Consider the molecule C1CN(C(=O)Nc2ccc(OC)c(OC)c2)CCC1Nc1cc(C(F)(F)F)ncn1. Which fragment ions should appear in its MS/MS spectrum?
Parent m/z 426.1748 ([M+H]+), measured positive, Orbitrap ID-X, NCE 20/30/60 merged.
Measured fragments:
mass/charge  intensity    label
--------------------------------------
56.049       12.0         C3H6N+
67.054       13.5         C5H7+
84.080       29.7         C5H10N+
164.043      23.6         C5H5F3N3+
190.022      20.4
202.059      11.6         C8H7F3N3+
273.096      100.0        C11H12F3N4O+
426.175      21.5         C19H23F3N5O3+
